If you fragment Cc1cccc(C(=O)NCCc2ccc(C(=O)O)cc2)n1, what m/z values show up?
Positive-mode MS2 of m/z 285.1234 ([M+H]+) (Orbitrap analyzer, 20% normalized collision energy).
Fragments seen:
{105.0696, 2} (C8H9+); {110.0597, 14}; {119.0489, 8} (C8H7O+); {131.0489, 95} (C9H7O+); {138.0547, 19}; {148.0755, 8} (C9H10NO+)
{149.0594, 61} (C9H9O2+); {267.1130, 21} (C16H15N2O2+); {285.1237, 100} (C16H17N2O3+)
